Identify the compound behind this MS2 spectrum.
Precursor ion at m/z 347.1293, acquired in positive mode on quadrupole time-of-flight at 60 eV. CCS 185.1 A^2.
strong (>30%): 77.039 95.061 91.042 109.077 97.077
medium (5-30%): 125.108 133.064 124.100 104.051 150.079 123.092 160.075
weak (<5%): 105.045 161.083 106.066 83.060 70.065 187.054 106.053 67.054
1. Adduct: [M+H]+
2. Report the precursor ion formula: C15H19N6O2S+
3. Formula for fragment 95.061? C5H7N2+
4. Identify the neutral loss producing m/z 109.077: C9H10N4O2S
5. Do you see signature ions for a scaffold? 77.039 = phenyl
6. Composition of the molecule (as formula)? C15H18N6O2S
7. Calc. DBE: 10
8. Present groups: sulfonamide, benzene ring, pyrazole
9. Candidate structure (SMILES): CCn1nc(C)c(S(=O)(=O)Nc2ncn(-c3ccccc3)n2)c1C
